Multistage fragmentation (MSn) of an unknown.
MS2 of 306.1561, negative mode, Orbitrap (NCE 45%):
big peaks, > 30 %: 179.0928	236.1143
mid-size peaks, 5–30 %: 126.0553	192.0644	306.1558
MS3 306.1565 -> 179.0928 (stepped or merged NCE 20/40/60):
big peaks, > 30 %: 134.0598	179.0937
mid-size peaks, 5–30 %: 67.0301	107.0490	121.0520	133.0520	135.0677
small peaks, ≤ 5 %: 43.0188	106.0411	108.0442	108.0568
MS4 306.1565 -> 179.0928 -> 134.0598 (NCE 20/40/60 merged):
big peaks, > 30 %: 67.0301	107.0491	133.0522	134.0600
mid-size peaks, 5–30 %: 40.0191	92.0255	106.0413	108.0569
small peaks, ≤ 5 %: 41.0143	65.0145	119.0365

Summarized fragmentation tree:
C14H20N5O3- -(C6H9NO2)-> C8H11N4O- -(C2H5O)-> C6H6N4-
Which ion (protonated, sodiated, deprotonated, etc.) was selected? [M-H]-. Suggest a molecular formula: C14H21N5O3. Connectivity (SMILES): CCCC(=O)NCC(=O)Nc1cnc(N2CCOCC2)nc1.
